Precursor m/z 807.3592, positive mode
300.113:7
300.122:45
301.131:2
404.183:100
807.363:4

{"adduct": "[2M+H]+", "formula": "C21H21N7O2", "fragments": "404.183 C21H22N7O2+, 300.122 C13H14N7O2+", "rdbe": "15", "groups": "amide; aniline nitrogen; benzene ring", "smiles": "CC(Nc1ccc(NC(=O)CCc2nc(-c3nnc[nH]3)no2)cc1)c1ccccc1", "instrument": "Bruker timsTOF Pro 2", "collision_energy": "20 eV", "ccs": "268.9"}
